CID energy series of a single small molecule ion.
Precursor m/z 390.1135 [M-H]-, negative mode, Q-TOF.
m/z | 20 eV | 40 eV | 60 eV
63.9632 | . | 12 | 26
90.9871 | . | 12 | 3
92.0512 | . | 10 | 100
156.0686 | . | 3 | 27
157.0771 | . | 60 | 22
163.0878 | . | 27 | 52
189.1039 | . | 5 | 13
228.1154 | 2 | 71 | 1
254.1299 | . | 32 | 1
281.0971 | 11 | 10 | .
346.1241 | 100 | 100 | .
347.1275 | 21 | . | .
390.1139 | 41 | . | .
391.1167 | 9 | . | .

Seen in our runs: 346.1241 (C17H20N3O3S-) tops the low-energy scan, 92.0512 (C6H6N-) tops the high-energy scan.
1. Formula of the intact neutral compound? C18H21N3O5S
2. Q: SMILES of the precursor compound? C(=O)(O)c1cnn(-c2ccc(C(=O)N(CC)C3CCS(=O)(=O)C3)cc2)c1C
